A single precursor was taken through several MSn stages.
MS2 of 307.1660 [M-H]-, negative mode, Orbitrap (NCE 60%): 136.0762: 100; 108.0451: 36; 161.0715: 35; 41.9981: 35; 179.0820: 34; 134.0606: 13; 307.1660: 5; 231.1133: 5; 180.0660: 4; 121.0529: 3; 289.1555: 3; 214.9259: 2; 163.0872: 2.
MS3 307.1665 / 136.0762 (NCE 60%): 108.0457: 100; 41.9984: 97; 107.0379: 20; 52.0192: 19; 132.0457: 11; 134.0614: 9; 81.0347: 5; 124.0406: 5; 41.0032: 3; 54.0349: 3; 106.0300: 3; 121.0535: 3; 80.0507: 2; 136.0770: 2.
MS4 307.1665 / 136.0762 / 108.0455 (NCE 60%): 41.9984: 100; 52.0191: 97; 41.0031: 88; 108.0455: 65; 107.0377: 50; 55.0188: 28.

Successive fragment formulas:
C16H23N2O4-, minus C8H13NO3 gives C8H10NO-, minus C2H4 gives C6H6NO-
What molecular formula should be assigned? C16H24N2O4. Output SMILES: C(=O)(NC1(CCO)CCOCC1)c1cc(C)c(CC)[nH]c1=O.
